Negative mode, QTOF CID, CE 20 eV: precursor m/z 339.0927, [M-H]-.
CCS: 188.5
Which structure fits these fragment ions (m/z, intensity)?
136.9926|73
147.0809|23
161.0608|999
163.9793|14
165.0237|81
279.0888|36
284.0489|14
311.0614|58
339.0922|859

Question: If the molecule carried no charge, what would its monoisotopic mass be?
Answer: 340.0994
Question: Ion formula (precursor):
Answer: C17H15N4O2S-
Question: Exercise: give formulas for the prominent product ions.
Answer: 311.0614 C15H11N4O2S-, 279.0888 C15H11N4O2-, 165.0237 C6H5N4S-, 161.0608 C10H9O2-, 136.9926 C4HN4S-
Question: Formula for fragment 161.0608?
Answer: C10H9O2-
Question: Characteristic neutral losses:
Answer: C2H4 (ethylene) to 311.0614
Question: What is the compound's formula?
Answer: C17H16N4O2S
Question: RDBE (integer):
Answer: 12
Question: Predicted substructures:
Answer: amide, nitrile, thioether, benzene ring, imidazole
Question: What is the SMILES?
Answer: Cc1cc2c(cc1C)C(C(=O)Nc1nc3n(c1C#N)CCS3)CO2
